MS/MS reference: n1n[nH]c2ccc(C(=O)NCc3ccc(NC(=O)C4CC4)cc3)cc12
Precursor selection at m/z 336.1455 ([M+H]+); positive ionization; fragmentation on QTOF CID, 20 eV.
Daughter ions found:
106.0657  35 C7H8N+ / 162.0918  19 C10H12NO+ / 174.0921  100 C11H12NO+ / 308.1402  6
CCS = 176.8
